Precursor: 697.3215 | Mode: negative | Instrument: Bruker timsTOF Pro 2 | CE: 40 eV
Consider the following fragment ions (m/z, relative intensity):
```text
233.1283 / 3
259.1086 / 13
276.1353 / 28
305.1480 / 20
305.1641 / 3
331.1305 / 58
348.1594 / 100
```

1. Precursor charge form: [2M-H]-
2. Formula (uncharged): C17H23N3O5
3. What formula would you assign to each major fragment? 331.1305 C17H19N2O5-, 276.1353 C14H18N3O3-, 259.1086 C14H15N2O3-
4. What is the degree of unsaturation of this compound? 8
5. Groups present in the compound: carboxylic acid, amide, urea, benzene ring
6. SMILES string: NC(=O)NCc1ccc(C(=O)N(CCC(=O)O)CC2CCCO2)cc1
